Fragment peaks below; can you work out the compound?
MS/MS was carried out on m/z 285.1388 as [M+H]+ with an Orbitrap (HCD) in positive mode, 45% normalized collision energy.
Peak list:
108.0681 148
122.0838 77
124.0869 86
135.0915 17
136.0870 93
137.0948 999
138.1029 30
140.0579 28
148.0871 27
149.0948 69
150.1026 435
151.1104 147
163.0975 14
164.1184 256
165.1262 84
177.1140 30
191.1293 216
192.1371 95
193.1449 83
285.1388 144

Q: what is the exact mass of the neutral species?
284.1307
Precursor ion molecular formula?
C12H21N4O2S+
Product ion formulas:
164.1184 C9H14N3+; 150.1026 C8H12N3+; 137.0948 C7H11N3+
Write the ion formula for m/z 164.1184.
C9H14N3+
Which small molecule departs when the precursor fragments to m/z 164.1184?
C3H7NO2S
Write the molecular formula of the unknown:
C12H20N4O2S
Total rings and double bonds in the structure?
5
Substructures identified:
sulfonamide, piperazine, pyrimidine
Propose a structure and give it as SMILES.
N1(c2cc(C)nc(C)n2)CCN(S(=O)(=O)CC)CC1
